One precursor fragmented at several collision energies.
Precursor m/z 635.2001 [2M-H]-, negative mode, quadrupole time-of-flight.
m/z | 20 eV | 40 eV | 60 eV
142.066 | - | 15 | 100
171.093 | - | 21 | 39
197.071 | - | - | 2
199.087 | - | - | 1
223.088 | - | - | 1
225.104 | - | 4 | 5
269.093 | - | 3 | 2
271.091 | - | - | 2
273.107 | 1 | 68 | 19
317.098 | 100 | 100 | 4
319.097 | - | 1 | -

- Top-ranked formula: C16H18N2O3S
- In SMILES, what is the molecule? CSCCC(NC(=O)c1cc(C)nc2ccccc12)C(=O)O
